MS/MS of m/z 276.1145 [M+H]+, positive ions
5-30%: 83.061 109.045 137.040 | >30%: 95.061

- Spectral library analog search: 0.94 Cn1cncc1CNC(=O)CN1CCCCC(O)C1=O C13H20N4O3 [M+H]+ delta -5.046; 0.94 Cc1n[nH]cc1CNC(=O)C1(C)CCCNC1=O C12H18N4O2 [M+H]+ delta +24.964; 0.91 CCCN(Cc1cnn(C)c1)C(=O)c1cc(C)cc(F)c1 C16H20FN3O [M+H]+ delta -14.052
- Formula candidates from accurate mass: C14H14FN3O2 (+0.8 ppm), C11H15F2N3O3 (-3.4 ppm), C12H19FNO3P (-5.2 ppm); 24 CHNOPSFCl formulas within 10 ppm
- Which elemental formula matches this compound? C14H14FN3O2
- Fragment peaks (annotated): 137.040 C8H6FO+; 109.045 C7H6F+; 95.061 C5H7N2+; 83.061 C4H7N2+
- Is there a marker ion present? 109.045 = fluorobenzyl
- Structure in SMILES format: Cn1cc(CNC(=O)C2Cc3cc(F)ccc3O2)cn1
- MS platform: Bruker timsTOF Pro 2
- Which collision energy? 40 eV
- Collision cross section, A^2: 166.2
